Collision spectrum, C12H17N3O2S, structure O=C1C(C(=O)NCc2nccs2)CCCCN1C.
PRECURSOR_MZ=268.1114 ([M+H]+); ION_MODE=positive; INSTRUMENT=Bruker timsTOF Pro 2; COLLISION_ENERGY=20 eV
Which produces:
> 30 %: 154.0869 [C8H12NO2+],268.1123 [C12H18N3O2S+]
5–30 %: 115.0334 [C4H7N2S+],126.0923 [C7H12NO+]
≤ 5 %: 84.0820 [C5H10N+],98.0070 [C4H4NS+],250.1019 [C12H16N3OS+]
